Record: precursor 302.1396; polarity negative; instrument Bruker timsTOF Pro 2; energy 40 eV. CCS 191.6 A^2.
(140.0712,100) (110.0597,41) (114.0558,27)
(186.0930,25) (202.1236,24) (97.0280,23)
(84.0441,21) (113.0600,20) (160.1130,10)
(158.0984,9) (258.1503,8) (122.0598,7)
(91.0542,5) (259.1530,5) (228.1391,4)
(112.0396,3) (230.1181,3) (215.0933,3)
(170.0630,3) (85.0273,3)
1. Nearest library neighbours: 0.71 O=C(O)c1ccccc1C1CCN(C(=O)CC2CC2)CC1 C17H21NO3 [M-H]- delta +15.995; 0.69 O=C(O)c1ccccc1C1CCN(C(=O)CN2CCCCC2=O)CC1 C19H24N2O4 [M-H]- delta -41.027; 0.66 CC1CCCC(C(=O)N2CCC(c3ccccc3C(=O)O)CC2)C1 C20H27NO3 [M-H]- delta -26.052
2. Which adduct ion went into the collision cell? [M-H]-
3. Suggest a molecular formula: C17H21NO4
4. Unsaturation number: 8
5. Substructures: carboxylic acid, amide, benzene ring, piperidine
6. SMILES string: C1(c2ccccc2C(=O)O)CCN(C(=O)C2CCCO2)CC1
